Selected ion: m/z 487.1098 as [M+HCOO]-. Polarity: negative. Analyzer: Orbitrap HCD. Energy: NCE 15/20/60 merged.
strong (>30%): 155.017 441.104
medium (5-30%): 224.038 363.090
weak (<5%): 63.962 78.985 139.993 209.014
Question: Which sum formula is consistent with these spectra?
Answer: C21H19FN4O4S
Question: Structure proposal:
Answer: CC1(c2ccc(S(C)(=O)=O)cc2)NC(=O)N(Cc2ccn(-c3ccccc3F)n2)C1=O
